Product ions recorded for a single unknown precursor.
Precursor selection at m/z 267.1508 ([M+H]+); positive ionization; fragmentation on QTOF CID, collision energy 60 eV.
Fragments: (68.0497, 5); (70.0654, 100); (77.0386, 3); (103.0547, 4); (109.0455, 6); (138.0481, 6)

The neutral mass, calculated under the [M+H]+ assumption, is 267.1508 - 1.0073 = 266.1435 Da.
Elemental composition C14H19FN2O2 (+1.8 ppm, RDBE 6), picked from 12 formulas within 10 ppm.
Formulas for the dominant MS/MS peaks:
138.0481 C8H7FO+, loss of C6H13N2O
109.0455 C7H6F+, loss of C7H14N2O2; fluorobenzyl
103.0547 C8H7+, loss of C6H13FN2O2
77.0386 C6H5+, loss of C8H15FN2O2; phenyl
70.0654 C4H8N+, loss of C10H12FNO2; pyrrolinium (proline/pyrrolidine immonium)
68.0497 C4H6N+, loss of C10H14FNO2
Rough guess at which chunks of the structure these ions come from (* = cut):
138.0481 *Cc1ccc(F)c(OC)c1
109.0455 *Cc1ccc(F)c(*)c1
70.0654 *C1CCCN1
68.0497 *C1CCCN1
Compound: c1(OC)cc(CCNC(=O)C2CCCN2)ccc1F; Formula: C14H19FN2O2
